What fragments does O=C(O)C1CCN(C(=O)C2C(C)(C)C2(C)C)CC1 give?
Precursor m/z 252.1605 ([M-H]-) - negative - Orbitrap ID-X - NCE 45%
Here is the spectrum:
41.9981  10
123.0810  11
128.0711  100
140.1075  19
166.1233  2
208.1698  9
252.1595  18
